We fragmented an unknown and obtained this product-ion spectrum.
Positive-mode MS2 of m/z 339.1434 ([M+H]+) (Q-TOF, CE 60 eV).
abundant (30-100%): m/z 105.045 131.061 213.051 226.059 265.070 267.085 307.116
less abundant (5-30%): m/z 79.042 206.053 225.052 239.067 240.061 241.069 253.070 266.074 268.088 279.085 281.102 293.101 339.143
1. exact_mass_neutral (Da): 338.1354
2. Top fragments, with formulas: 307.116 C15H14F3N4+, 267.085 C12H10F3N4+, 265.070 C12H8F3N4+, 253.070 C11H8F3N4+, 226.059 C10H7F3N3+
3. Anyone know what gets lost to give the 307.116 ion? CH4O
4. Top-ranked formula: C16H17F3N4O
5. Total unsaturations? 9
6. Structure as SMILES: FC(F)(F)c1cc(N2CC(CO)CC2C)nc(-c2ccncc2)n1
7. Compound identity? {5-methyl-1-[2-(pyridin-4-yl)-6-(trifluoromethyl)pyrimidin-4-yl]pyrrolidin-3-yl}methanol
